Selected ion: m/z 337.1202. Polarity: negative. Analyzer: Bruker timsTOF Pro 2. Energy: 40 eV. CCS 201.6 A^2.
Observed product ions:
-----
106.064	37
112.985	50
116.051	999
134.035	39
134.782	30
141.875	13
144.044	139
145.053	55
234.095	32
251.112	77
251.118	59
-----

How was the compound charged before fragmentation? [M-H]-. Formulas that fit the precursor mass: C19H18N2O4 (+2.4 ppm), C9H17ClF2N10 (-5.8 ppm), C14H24FO6P (-5.8 ppm), C9H20Cl2N10 (+7.5 ppm), C8H19F4N6O2P (+9.3 ppm); 70 CHNOPSFCl formulas within 10 ppm. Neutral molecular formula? C19H18N2O4. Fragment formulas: 251.118 C16H15N2O-, 144.044 C9H6NO-, 116.051 C8H6N-. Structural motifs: carboxylic acid, amide, benzene ring. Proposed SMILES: CC(=O)N1c2ccccc2CC1C(=O)NCc1cccc(C(=O)O)c1.
